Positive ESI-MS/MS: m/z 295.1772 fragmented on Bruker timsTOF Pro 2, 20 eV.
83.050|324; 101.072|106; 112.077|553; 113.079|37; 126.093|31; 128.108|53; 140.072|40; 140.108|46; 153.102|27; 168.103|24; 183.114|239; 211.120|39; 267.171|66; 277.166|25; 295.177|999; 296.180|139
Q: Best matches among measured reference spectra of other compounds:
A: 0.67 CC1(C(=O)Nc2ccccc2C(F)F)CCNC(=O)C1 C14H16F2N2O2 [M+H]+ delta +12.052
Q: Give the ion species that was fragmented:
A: [M+H]+
Q: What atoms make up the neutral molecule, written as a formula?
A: C14H22N4O3
Q: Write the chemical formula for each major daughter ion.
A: 140.108 C8H14NO+; 140.072 C7H10NO2+; 128.108 C7H14NO+; 112.077 C6H10NO+; 83.050 C5H7O+
Q: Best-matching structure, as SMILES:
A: O=C(Cn1cc(CCCO)nn1)N1CCOCC1C1CC1
